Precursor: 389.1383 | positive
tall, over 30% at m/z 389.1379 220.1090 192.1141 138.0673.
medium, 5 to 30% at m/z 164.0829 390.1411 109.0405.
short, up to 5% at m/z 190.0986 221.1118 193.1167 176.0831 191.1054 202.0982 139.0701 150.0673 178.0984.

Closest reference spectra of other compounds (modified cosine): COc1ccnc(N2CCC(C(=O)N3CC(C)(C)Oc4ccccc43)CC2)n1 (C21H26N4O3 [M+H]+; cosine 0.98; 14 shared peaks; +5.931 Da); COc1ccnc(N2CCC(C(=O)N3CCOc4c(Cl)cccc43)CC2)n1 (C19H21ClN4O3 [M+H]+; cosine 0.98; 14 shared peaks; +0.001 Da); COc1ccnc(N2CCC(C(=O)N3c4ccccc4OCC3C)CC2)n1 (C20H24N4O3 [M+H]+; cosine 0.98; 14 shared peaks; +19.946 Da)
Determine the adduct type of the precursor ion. [M+H]+
What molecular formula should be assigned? C19H21ClN4O3
Q: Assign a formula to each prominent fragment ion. 220.1090 C11H14N3O2+, 109.0405 C5H5N2O+
Tentative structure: COc1ccnc(N2CCC(C(=O)N3CCOc4ccc(Cl)cc43)CC2)n1
MS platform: Bruker timsTOF Pro 2
Which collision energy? 20/40/60 eV combined
Collision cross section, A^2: 192.6
